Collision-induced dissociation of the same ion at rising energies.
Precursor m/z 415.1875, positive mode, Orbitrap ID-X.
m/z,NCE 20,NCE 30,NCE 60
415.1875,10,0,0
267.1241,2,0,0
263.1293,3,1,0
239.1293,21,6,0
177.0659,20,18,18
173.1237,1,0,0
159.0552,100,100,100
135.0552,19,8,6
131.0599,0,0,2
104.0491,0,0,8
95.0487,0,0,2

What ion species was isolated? [M+H]+. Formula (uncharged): C23H22N6O2. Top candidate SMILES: Cc1cc(NC(=O)c2nn(C)c3ccccc23)ccc1NC(=O)c1cnn2c1CCC2.
